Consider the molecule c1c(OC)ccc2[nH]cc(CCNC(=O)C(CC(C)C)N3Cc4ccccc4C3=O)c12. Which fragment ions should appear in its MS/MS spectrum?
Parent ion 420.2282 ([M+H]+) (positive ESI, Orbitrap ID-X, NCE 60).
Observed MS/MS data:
|| ProductMz || INTENSITY (%) || label ||
|| 69.0696 || 4 || C5H9+ ||
|| 119.0489 || 2 || C8H7O+ ||
|| 134.0597 || 9 || C8H8NO+ ||
|| 146.0597 || 100 || C9H8NO+ ||
|| 160.0754 || 41 || C10H10NO+ ||
|| 174.0912 || 3 || C11H12NO+ ||
|| 202.1223 || 23 || C13H16NO+ ||
